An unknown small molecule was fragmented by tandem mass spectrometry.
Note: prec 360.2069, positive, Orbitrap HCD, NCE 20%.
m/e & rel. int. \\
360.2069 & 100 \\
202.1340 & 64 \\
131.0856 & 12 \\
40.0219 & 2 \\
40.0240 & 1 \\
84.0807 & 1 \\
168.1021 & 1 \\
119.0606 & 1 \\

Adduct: [M+H]+
Neutral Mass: 359.1998
Precursor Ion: C23H26N3O+
Fragments: 202.1340 C12H16N3+, 131.0856 C10H11+
Formula: C23H25N3O
Rdbe: 13
Groups: amide; benzene ring; pyridine; piperidine
Smiles: O=C(C1CCCc2ccccc21)N1CCC(c2c[nH]c3ncccc23)CC1
